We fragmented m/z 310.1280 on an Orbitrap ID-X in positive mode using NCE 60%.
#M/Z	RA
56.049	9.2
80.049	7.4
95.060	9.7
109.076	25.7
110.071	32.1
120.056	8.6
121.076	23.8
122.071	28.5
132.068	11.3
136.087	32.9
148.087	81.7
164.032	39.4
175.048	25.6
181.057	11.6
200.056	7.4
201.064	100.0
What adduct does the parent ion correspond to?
[M+H]+
Provide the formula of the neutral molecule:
C14H14F3N5
Structure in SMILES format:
C(F)(F)(F)c1ccnc(N2CC(Nc3cc(C)ncn3)C2)c1
What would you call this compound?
6-methyl-N-{1-[4-(trifluoromethyl)pyridin-2-yl]azetidin-3-yl}pyrimidin-4-amine
